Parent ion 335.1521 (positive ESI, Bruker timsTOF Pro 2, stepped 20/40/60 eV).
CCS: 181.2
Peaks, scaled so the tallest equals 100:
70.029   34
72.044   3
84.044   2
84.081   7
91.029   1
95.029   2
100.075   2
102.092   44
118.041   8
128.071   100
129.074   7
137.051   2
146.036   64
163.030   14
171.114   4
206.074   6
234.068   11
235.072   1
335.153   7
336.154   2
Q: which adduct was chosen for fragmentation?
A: [M+H]+
Q: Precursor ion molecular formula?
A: C16H20FN4O3+
Q: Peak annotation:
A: 128.071 C6H10NO2+; 102.092 C5H12NO+; 70.029 C3H4NO+
Q: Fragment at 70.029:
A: C3H4NO+
Q: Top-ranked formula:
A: C16H19FN4O3
Q: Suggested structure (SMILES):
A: CC1CN(C(=O)NC(C)c2nc(-c3cccc(F)c3)no2)CCO1
